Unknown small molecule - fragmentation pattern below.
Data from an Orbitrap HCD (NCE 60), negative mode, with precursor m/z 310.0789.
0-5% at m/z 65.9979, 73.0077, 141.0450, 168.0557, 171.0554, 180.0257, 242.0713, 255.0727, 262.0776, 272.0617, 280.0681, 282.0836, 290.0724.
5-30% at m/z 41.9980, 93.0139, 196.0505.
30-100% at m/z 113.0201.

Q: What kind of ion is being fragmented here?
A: [M-H]-
Q: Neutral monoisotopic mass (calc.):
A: 311.0870
Q: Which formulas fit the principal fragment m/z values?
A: 196.0505 C11H6N3O-; 113.0201 C6H3F2-; 93.0139 C6H2F-
Q: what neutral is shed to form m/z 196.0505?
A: C6H4F2
Q: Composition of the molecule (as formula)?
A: C17H11F2N3O
Q: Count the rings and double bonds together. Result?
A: 13
Q: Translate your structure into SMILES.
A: c1(F)cc(C(=O)Nc2cnc(-c3ccccc3)nc2)ccc1F
